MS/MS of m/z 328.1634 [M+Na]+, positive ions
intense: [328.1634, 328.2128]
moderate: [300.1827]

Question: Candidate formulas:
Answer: C16H23N3O3 (+0.8 ppm), C9H23N9OS (-1.5 ppm), C13H24FN3O4 (-3.0 ppm), C10H24N7O2P (+4.2 ppm), C14H28NO4P (-4.6 ppm); 7 CHNOPSFCl formulas within 5 ppm
Question: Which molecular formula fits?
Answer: C16H23N3O3
Question: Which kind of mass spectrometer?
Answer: Orbitrap ID-X
Question: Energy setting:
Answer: NCE 20%
